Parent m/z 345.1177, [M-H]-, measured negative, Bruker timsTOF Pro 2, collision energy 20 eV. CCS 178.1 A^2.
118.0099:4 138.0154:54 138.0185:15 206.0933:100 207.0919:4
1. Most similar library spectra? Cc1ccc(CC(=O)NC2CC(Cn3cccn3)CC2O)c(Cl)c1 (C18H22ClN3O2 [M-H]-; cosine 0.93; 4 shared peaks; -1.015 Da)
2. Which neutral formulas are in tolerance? C8H18F3N8O2P (+2.1 ppm), C17H16F2N4O2 (+2.4 ppm), C14H22F4O3S (+6.9 ppm); 78 CHNOPSFCl formulas within 10 ppm
3. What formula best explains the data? C17H16F2N4O2
4. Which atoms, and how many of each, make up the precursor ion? C17H15F2N4O2-
5. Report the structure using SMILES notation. C(=O)(NCC1CCCOC1c1ccn[nH]1)c1c(F)cc(C#N)cc1F
